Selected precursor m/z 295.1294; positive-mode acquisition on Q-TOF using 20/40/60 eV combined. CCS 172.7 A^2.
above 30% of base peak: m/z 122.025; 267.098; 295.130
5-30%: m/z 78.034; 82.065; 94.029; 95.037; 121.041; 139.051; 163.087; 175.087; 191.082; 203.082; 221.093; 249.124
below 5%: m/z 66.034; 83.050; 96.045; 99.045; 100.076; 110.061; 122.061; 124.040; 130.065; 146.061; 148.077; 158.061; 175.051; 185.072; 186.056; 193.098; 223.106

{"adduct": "[M+H]+", "formula": "C14H18N2O5", "smiles": "CCOc1cc(C(=O)NC2(C(=O)O)CCOCC2)ccn1", "name": "4-(2-ethoxypyridine-4-amido)oxane-4-carboxylic acid"}
